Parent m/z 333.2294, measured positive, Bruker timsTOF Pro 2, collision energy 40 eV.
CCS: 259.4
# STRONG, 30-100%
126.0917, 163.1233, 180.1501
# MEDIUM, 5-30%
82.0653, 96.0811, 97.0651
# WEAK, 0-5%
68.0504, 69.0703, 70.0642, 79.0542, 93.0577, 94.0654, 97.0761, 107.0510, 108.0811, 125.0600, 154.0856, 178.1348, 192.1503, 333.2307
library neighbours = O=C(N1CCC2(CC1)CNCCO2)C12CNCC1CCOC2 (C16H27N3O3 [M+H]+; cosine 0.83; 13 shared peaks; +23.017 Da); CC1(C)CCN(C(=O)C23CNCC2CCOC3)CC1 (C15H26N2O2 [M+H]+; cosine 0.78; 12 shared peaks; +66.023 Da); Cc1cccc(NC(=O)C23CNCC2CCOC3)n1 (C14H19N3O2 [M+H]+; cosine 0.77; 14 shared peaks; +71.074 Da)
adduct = [M+H]+
neutral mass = 332.2212
formula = C18H28N4O2
precursor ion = C18H29N4O2+
fragments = 180.1501 C10H18N3+, 163.1233 C10H15N2+, 126.0917 C7H12NO+, 108.0811 C7H10N+, 97.0651 C6H9O+, 96.0811 C6H10N+, 82.0653 C5H8N+
smiles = Cn1ccnc1CC1CCN(C(=O)C23CCOCC2CNC3)CC1
